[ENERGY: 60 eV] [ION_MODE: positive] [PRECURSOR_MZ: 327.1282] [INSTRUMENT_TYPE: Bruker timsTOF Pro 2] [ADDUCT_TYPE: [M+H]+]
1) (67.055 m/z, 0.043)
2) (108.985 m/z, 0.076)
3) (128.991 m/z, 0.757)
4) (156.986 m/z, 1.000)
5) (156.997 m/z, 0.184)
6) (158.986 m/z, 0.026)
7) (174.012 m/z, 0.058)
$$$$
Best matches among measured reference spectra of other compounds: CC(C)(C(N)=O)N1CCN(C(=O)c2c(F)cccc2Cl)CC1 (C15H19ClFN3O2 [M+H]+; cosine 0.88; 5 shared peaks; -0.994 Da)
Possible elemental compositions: C16H20ClFN2O2 (+3.6 ppm), C11H18ClF3N6 (-7.5 ppm), C10H19FN4O7 (-8.8 ppm); 54 CHNOPSFCl formulas within 10 ppm
Predicted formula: C16H20ClFN2O2
Note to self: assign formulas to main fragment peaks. 174.012 C7H6ClFNO+, 156.986 C7H3ClFO+, 128.991 C6H3ClF+, 67.055 C5H7+
Loss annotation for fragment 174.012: C9H15NO
Connectivity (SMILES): O=C(NC1CCCC1N1CCC(O)C1)c1ccc(F)c(Cl)c1
Identity: 3-chloro-4-fluoro-N-[(1R,2S)-2-(3-hydroxypyrrolidin-1-yl)cyclopentyl]benzamide
